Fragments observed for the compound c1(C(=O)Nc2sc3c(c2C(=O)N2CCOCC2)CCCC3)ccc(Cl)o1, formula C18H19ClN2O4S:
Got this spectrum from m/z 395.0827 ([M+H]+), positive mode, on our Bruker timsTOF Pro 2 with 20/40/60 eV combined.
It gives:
High [>30%]: 88.0759 [C4H10NO+]	128.9745 [C5H2ClO2+]	245.0510	308.0147 [C14H11ClNO3S+] | Mid [5-30%]: 206.0278 [C10H8NO2S+]	217.0195	244.0428 [C13H10NO2S+]	252.0244 [C12H11ClNOS+]	273.0452 | Low [<5%]: 245.0146
